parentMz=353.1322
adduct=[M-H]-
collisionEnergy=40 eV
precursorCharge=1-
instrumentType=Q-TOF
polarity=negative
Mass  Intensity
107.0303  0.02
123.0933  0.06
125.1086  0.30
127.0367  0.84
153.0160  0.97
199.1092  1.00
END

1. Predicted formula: C17H20F2N2O4
2. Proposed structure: O=C(Cc1ccc(F)c(F)c1)N1CCN(C2(C(=O)O)CCOC2)CC1
